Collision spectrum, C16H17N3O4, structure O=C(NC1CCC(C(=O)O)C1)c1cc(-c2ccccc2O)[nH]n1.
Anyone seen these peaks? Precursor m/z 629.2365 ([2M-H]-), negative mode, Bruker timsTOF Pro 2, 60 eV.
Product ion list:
{"x": [314.1148, 296.1044, 184.0527, 159.0566, 154.0505, 118.0295],
 "rel_int": [1.000, 0.355, 0.021, 0.268, 0.090, 0.099]}
